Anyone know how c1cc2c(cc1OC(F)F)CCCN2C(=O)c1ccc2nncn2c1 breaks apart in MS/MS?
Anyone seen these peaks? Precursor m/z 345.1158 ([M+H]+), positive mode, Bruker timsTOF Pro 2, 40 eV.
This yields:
345.1163: 776; 317.0856: 230; 303.0955: 117; 277.1094: 999; 148.0513: 397; 146.0350: 158; 120.0565: 174; 119.0479: 154
CCS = 177.7
